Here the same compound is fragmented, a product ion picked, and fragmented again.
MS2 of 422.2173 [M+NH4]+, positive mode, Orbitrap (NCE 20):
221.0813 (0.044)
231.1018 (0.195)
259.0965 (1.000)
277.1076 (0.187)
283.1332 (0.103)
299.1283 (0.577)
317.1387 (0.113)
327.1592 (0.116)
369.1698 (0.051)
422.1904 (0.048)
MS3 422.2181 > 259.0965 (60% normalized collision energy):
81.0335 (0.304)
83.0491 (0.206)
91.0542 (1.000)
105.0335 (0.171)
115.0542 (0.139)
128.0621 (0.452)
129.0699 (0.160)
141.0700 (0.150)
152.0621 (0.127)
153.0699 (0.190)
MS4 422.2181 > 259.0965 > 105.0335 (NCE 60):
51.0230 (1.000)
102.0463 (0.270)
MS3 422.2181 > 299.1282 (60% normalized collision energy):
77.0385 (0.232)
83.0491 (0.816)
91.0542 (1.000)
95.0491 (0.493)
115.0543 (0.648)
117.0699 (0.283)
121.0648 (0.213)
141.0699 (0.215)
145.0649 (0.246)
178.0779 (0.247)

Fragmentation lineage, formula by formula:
C22H32NO7+ -(C7H17NO3)-> C15H15O4+ -(C8H10O3)-> C7H5O+
C22H32NO7+ -(C4H13NO3)-> C18H19O4+
Question: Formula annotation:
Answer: C22H28O7
Question: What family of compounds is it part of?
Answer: Furofurans
Question: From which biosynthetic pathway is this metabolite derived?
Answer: Polyketides; Linear polyketides
Question: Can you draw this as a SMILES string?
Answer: COc1cc(=O)oc(C=CC=CC=CC2OC3OC(C)C(C)(O)C3(C)C2O)c1C
Question: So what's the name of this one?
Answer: Asteltoxin C
Question: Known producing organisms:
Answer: Pochonia bulbillosa
